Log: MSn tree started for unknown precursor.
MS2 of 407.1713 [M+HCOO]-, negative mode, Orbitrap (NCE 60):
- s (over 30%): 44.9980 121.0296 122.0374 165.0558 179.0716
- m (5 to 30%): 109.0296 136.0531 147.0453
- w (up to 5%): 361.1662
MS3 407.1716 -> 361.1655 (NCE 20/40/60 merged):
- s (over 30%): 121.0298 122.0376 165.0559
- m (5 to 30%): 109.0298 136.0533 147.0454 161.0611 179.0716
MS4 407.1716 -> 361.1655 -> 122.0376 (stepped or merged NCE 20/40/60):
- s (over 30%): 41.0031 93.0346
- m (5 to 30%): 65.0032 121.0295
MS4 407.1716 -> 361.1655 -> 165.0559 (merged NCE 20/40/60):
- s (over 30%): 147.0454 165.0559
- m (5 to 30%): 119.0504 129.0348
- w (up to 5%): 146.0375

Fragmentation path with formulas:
C21H27O8- -(CH2O2)-> C20H25O6- -(C13H19O4)-> C7H6O2-
C21H27O8- -(CH2O2)-> C20H25O6- -(C11H16O3)-> C9H9O3-
1. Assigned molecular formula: C20H26O6
2. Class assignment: Dibenzylbutane lignans
3. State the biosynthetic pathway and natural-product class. Shikimates and Phenylpropanoids; Lignans; Dibenzylbutane lignans
4. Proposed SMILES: COc1cc(CC(CO)C(CO)Cc2ccc(O)c(OC)c2)ccc1O
5. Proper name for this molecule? Secoisolariciresinol
6. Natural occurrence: Vitis vinifera, Taxus wallichiana, Solanum lycopersicum, Rubia yunnanensis and 60 more
